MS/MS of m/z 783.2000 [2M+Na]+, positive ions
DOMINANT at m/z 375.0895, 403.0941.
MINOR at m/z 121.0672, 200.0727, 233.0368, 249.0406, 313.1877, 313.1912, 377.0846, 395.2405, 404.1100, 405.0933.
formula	C18H16N6O2S
precursor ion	C36H32N12NaO4S2+
smiles	COc1ccc(CNC(=O)CSc2nc3ccccc3c3nnnn23)cc1
instrument	Bruker timsTOF Pro 2
collision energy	20/40/60 eV combined
ccs	260.9
